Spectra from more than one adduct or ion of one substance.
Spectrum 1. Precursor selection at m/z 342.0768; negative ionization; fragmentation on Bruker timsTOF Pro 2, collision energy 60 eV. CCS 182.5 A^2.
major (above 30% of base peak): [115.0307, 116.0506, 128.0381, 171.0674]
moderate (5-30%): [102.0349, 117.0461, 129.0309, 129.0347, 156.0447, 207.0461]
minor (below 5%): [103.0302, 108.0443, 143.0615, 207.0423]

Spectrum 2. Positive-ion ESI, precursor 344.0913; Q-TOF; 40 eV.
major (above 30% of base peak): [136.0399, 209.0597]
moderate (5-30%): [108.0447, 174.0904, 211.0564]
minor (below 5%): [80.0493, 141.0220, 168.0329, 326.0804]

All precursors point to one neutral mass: 343.0841 from 342.0768 as [M-H]-; 343.0840 from 344.0913 as [M+H]+.
Question: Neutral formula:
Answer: C16H14ClN5O2
Question: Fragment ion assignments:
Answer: from the [M-H]- precursor, 207.0423 C9H8ClN4-, 171.0674 C9H7N4-, 108.0443 C6H6NO-
Question: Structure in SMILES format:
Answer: Cc1ccc(C(=O)Nc2ccc(-c3n[nH]c(C)n3)c(Cl)c2)c(=O)[nH]1
